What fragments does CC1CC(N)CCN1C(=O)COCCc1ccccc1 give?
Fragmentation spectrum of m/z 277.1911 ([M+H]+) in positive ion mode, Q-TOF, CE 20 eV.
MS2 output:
Ion m/z,int,label
98.0969,10,C6H12N+
105.0705,100,C8H9+
112.1132,3,C7H14N+
156.1028,3,C8H14NO2+
173.1290,3,C8H17N2O2+
232.1701,9,C15H22NO+
260.1653,12,C16H22NO2+
277.1920,55,C16H25N2O2+
Ion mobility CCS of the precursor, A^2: 165.9
